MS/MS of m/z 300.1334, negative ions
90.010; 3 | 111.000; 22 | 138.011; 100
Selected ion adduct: [M-H]-. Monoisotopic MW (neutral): 301.1402. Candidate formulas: C14H18F3N3O (+1.6 ppm), C10H20N7O2P (-3.1 ppm), C14H24ClN3S (+9.1 ppm), C11H22F3N3OS (-9.6 ppm), C10H25Cl2N5O (-9.8 ppm); 29 CHNOPSFCl formulas within 10 ppm. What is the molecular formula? C14H18F3N3O. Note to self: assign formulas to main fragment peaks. 138.011 C5HFN3O-. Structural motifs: amide, pyrazole, trifluoromethyl. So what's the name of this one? 2-cyclohexyl-N-[3-(trifluoromethyl)-1H-pyrazol-4-yl]cyclopropane-1-carboxamide. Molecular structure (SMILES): O=C(Nc1c[nH]nc1C(F)(F)F)C1CC1C1CCCCC1. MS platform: Bruker timsTOF Pro 2. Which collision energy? 40 eV. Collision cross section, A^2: 167.8.
